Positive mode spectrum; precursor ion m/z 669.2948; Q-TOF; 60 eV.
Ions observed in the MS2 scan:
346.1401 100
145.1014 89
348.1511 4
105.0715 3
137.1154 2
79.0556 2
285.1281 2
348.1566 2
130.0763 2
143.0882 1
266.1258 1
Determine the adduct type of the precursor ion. [2M+Na]+
Monoisotopic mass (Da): 323.1521
Assigned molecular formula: C20H21NO3
Composition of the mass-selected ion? C40H42N2NaO6+
Which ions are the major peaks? 346.1401 C20H21NNaO3+; 145.1014 C11H13+; 105.0715 C8H9+
Predicted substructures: ester; amide; methoxy; benzene ring
Putative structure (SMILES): COC(=O)c1ccc(C(=O)NC(c2ccc(C)cc2)C2CC2)cc1
